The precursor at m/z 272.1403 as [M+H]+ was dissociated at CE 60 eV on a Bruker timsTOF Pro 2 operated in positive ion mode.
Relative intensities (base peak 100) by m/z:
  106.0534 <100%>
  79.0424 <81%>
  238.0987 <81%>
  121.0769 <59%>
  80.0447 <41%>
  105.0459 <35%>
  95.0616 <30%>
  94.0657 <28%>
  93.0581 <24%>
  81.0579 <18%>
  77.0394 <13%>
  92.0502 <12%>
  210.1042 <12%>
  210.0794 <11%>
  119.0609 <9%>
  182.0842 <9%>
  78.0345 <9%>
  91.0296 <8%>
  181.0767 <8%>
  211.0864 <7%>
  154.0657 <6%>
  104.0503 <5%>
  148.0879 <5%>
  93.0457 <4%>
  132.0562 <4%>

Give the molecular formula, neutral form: C15H17N3O2. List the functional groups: amide, phenol, aniline nitrogen, benzene ring, pyridine. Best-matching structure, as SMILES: Cc1cccc(O)c1NC(=O)c1cc(N(C)C)ccn1. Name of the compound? 4-(dimethylamino)-N-(2-hydroxy-6-methylphenyl)pyridine-2-carboxamide.
